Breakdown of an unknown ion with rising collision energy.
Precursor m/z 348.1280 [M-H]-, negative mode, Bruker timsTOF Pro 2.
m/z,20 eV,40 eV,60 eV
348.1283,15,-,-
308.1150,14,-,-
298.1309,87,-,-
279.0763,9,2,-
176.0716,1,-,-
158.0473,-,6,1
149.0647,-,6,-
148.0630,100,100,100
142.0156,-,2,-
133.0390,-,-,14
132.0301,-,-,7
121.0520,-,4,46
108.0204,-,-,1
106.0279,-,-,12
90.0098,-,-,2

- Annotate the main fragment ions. 308.1150 C16H14N5O2-; 298.1309 C15H16N5O2-; 148.0630 C6H6N5-; 121.0520 C5H5N4-
- So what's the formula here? C16H17F2N5O2
- Proposed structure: CCOc1cccc(CNc2ncnc3c2cnn3C)c1OC(F)F
